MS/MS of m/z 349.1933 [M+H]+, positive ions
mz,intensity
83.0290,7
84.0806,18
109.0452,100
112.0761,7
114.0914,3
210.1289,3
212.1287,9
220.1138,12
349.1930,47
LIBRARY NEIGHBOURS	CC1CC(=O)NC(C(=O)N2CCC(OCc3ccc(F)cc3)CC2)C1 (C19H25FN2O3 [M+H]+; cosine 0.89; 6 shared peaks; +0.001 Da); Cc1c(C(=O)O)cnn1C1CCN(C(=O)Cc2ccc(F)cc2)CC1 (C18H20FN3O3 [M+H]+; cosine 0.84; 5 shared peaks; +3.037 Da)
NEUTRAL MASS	348.1849
CANDIDATE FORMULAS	C10H27F2N6O3P (+2.8 ppm), C19H25FN2O3 (+3.2 ppm), C27H24 (-5.1 ppm), C16H27ClF2N4 (-9.2 ppm); 40 CHNOPSFCl formulas within 10 ppm
FORMULA	C19H25FN2O3
DIAGNOSTIC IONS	109.0452 = fluorobenzyl; 84.0806 = tetrahydropyridinium (piperidine type)
SMILES	CC1(C(=O)N2CCCC(OCc3ccccc3F)C2)CCC(=O)NC1
INSTRUMENT	Bruker timsTOF Pro 2
COLLISION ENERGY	stepped 20/40/60 eV
CCS	172.3
